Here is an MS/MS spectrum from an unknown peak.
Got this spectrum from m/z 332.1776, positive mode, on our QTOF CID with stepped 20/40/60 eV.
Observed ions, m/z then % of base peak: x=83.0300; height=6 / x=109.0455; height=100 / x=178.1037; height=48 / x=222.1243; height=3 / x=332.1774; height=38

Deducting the [M+H]+ adduct from the precursor gives 332.1776 - 1.0073 = 331.1703 Da.
At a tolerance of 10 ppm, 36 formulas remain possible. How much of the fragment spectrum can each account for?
C11H22FN9S +0.1 ppm, 100%
C15H23F2N3O3 -1.3 ppm, 100%
C18H22FN3O2 +2.2 ppm, 100%
C13H20F3N7 -8.8 ppm, 100%
C16H21F4N3 +9.6 ppm, 100%
Spectrum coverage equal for C18H22FN3O2 and C13H20F3N7. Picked C18H22FN3O2, +2.2 ppm, RDBE 9.
With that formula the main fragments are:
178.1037 C11H13FN+, loss of C7H10N2O2
109.0455 C7H6F+, loss of C11H17N3O2; fluorobenzyl
Which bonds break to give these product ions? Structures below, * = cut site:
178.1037 *C1CCCN1Cc1ccc(F)cc1
109.0455 *Cc1ccc(F)cc1
Spectrum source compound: CCc1cc(CNC(=O)C2CCCN2Cc2ccc(F)cc2)on1, C18H22FN3O2.
